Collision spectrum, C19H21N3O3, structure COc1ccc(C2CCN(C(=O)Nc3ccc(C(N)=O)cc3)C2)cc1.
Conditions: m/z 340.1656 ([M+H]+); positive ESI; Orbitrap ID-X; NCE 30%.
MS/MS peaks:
**HIGH** 161.0961 [C11H13O+],163.0502 [C8H7N2O2+],178.1227 [C11H16NO+]
**MID** 70.0651 [C4H8N+],135.0441,146.0236 [C8H4NO2+],204.1020 [C12H14NO2+],340.1654 [C19H22N3O3+]
**LOW** 91.0541 [C7H7+],119.0491 [C8H7O+],120.0444 [C7H6NO+],121.0648 [C8H9O+],176.1073 [C11H14NO+],323.1393 [C19H19N2O3+]
